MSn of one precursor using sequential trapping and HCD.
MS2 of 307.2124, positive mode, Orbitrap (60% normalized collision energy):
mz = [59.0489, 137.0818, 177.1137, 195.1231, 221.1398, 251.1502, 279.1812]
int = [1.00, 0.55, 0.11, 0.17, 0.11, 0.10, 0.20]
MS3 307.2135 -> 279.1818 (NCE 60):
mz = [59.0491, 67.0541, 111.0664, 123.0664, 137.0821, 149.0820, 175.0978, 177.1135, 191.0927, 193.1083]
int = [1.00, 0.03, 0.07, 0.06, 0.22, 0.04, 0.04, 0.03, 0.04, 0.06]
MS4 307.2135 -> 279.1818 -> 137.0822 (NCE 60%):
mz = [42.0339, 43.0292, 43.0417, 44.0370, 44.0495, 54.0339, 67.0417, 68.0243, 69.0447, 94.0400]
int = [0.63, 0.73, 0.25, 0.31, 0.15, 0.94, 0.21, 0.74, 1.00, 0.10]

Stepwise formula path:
C16H27N4O2+ -(C2H4)-> C14H23N4O2+ -(C8H14O2)-> C6H9N4+
1. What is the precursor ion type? [M+H]+
2. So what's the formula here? C16H26N4O2
3. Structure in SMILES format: COCCn1c(C2CCC2)nnc1N1CCOC2(CCC2)C1
